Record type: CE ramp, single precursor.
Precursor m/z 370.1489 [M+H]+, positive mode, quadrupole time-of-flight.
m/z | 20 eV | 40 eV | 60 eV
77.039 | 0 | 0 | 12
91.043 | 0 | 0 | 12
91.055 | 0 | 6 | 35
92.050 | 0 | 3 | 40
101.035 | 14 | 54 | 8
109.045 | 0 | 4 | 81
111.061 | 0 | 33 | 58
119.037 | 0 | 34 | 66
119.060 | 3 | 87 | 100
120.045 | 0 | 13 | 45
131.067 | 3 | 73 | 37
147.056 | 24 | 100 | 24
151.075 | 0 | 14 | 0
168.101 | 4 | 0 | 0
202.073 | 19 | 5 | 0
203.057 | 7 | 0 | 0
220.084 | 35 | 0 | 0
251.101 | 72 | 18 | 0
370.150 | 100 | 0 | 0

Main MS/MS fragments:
220.084 C9H10N5O2+, 131.067 C7H9F2+, 111.061 C7H8F+, 109.045 C7H6F+, 92.050 C6H6N+, 77.039 C6H5+
Give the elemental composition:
C16H18F3N5O2
Which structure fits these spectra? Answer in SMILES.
O=C(Cn1nnn(-c2ccccc2)c1=O)NC1CCC(C(F)(F)F)CC1
